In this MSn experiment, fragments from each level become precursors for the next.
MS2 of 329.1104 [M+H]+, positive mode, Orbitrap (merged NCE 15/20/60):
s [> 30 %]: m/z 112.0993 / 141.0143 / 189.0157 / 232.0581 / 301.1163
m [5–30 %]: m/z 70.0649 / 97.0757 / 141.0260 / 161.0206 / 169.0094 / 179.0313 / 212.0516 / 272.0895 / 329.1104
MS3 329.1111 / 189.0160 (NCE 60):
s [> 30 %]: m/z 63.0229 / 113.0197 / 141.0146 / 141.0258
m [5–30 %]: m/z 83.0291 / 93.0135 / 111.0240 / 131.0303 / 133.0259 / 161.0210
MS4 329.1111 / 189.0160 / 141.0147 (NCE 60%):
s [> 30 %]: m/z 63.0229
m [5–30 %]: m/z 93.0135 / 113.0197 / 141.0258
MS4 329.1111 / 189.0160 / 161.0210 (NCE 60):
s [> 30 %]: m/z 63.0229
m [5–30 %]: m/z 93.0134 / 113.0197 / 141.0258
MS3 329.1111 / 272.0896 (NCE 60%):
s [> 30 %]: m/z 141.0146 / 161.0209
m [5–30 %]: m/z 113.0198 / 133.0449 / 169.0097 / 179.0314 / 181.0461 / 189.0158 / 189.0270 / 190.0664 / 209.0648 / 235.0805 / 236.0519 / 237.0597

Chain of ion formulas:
C15H16F3N2O3+, minus C7H12N2O gives C8H4F3O2+, minus CHFO gives C7H3F2O+
C15H16F3N2O3+, minus C7H12N2O gives C8H4F3O2+, minus CO gives C7H4F3O+
C15H16F3N2O3+, minus C2H3NO gives C13H13F3NO2+
{"formula": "C15H15F3N2O3", "smiles": "O=C(c1cc(O)ccc1C(F)(F)F)N1CCN(C2CC2)C(=O)C1"}
